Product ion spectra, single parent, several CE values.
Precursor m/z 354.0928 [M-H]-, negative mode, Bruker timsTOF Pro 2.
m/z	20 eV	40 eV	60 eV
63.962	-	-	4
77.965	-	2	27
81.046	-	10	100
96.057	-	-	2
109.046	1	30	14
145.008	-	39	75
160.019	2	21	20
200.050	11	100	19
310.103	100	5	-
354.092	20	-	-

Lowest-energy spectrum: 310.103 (C14H17FN3O2S-) on top. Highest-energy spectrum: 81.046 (C4H5N2-) on top.
- Assign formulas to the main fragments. 310.103 C14H17FN3O2S-, 200.050 C7H10N3O2S-, 160.019 C4H6N3O2S-, 145.008 C4H5N2O2S-, 109.046 C7H6F-, 81.046 C4H5N2-, 77.965 NO2S-
- What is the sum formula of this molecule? C15H18FN3O4S
- Structure, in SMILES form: Cn1ncc(C(=O)O)c1S(=O)(=O)NC(CC)Cc1ccc(F)cc1
